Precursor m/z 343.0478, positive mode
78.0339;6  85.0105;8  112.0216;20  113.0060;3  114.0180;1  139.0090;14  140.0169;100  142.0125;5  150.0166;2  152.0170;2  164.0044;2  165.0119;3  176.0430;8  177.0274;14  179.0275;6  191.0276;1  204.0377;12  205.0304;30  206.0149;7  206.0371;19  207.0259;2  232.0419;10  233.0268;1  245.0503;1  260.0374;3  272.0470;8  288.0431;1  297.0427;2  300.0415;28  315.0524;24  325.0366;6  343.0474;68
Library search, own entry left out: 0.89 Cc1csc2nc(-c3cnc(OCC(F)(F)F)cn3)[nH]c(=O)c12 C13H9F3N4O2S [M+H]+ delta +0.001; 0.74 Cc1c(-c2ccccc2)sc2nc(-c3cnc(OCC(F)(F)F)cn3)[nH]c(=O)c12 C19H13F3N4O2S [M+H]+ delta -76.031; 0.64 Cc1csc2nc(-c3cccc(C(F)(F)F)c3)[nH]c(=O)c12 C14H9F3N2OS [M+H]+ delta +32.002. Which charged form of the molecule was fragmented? [M+H]+. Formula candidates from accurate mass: C13H9F3N4O2S (+2.0 ppm), C14H8FN6O2P (-7.4 ppm), C8H7F5N8S (-8.6 ppm); 133 CHNOPSFCl formulas within 10 ppm. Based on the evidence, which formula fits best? C13H9F3N4O2S. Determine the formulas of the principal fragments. 325.0366 C13H8F3N4OS+; 315.0524 C12H10F3N4OS+; 177.0274 C6H4F3N2O+. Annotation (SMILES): Cc1cc2c(=O)[nH]c(-c3cnc(OCC(F)(F)F)cn3)nc2s1. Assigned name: 6-methyl-2-[5-(2,2,2-trifluoroethoxy)pyrazin-2-yl]-3H,4H-thieno[2,3-d]pyrimidin-4-one. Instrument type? Bruker timsTOF Pro 2. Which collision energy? 40 eV. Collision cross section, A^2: 173.0.
